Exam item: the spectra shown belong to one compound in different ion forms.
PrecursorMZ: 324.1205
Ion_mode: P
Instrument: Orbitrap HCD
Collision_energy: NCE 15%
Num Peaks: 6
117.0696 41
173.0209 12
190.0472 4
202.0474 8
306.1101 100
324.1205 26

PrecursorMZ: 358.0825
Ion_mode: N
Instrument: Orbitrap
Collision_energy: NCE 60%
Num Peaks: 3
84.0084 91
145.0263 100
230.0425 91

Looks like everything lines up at 323.1132 from 324.1205 as [M+H]+; 323.1131 from 358.0825 as [M+Cl]- neutral.
Q: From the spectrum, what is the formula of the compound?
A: C17H16F3NO2
Q: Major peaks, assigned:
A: from the [M+Cl]- precursor, 84.0084 C3H2NO2-
Q: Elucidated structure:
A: C(=O)(NCC(O)Cc1ccccc1)c1cccc(C(F)(F)F)c1
